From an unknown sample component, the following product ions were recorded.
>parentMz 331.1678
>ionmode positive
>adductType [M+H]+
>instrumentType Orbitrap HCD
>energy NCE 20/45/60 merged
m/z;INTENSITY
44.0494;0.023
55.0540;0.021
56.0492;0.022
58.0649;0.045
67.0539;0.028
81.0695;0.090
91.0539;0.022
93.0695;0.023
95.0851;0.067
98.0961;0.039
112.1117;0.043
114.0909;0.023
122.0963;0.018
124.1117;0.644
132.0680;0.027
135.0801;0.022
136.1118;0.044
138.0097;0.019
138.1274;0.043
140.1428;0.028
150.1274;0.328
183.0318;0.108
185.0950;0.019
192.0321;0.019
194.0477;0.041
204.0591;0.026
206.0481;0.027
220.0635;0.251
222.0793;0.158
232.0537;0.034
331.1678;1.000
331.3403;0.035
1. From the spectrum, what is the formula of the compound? C18H23ClN4
2. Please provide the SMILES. c1(C)nc(N2CC(N3CC4CCCC4C3)C2)c(C#N)c(C)c1Cl
3. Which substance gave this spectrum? 5-chloro-4,6-dimethyl-2-(3-{octahydrocyclopenta[c]pyrrol-2-yl}azetidin-1-yl)pyridine-3-carbonitrile
